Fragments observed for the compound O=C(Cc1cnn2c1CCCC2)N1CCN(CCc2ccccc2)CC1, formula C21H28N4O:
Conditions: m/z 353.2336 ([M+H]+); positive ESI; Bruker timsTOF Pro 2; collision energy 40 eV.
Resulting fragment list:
W (up to 5%): 79.0551, 239.1538, 310.1924, 353.2359
M (5 to 30%): 105.0694, 107.0613, 148.1117, 163.0876
S (over 30%): 135.0923, 191.1549
CCS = 197.2
